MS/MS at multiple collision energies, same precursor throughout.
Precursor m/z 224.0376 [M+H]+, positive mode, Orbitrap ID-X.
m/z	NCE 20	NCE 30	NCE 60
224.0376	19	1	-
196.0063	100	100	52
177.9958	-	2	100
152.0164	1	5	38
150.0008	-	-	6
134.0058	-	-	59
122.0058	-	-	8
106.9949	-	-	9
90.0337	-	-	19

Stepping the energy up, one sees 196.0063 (C8H6NO3S+) lose its lead to 177.9958 (C8H4NO2S+).
1. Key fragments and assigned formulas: 196.0063 C8H6NO3S+, 177.9958 C8H4NO2S+, 152.0164 C7H6NOS+, 134.0058 C7H4NS+
2. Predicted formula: C10H9NO3S
3. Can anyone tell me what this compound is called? 4-Ethoxythieno[2,3-b]pyridine-2-carboxylic acid
4. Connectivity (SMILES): CCOc1ccnc2sc(C(=O)O)cc12
